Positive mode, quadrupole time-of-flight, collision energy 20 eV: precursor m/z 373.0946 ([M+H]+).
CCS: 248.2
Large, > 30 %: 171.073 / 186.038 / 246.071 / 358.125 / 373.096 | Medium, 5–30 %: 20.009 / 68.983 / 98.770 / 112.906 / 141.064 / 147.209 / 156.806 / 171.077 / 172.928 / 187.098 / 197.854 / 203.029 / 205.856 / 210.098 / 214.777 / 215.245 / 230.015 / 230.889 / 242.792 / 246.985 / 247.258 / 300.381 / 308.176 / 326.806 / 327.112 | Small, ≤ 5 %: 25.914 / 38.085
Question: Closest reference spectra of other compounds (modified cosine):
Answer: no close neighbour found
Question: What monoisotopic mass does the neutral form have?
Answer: 372.0868
Question: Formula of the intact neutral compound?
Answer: C15H15F3N4O2S
Question: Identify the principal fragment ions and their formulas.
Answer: 141.064 C4H8F3N2+
Question: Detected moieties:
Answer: amide, urea, benzene ring, trifluoromethyl
Question: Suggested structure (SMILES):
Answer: CC(NC(=O)Nc1csnc1-c1ccccc1)C(=O)NCC(F)(F)F
